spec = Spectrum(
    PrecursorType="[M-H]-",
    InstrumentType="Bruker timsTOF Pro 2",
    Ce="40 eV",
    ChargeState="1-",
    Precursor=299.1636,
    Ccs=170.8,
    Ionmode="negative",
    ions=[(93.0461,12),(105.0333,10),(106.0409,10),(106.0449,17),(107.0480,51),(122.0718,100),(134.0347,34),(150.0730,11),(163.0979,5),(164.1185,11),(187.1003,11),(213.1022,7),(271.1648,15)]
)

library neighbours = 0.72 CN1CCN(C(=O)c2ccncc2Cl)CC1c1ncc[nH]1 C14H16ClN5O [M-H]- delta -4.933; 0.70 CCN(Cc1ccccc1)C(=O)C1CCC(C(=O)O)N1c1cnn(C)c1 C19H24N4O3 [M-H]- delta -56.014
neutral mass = 300.1699
formula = C15H20N6O
smiles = Cc1cc(C(=O)N2CCN(C)C(c3ncc[nH]3)C2)nc(C)n1
